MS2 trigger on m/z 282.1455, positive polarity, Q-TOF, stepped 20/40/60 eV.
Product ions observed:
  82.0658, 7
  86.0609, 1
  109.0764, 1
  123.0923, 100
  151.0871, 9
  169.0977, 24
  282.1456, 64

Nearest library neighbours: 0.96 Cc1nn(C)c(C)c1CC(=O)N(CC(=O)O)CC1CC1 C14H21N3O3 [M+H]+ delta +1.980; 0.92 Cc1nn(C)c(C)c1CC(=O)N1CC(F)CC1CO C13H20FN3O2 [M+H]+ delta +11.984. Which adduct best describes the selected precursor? [M+H]+. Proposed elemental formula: C13H19N3O4. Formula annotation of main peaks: 151.0871 C8H11N2O+, 123.0923 C7H11N2+, 82.0658 C5H8N+. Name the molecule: 4-[2-(1,3,5-trimethyl-1H-pyrazol-4-yl)acetyl]morpholine-3-carboxylic acid. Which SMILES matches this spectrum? Cc1nn(C)c(C)c1CC(=O)N1CCOCC1C(=O)O.
